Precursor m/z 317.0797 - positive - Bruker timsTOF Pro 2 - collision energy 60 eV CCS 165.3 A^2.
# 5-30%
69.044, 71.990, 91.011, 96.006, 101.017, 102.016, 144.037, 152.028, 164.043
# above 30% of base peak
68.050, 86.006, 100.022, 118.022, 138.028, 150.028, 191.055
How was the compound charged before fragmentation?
[M+H]+
What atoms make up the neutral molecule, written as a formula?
C11H11F3N6S
Give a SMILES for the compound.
C1Cn2c(nnc2C(F)(F)F)CN1c1nc(C2CC2)ns1
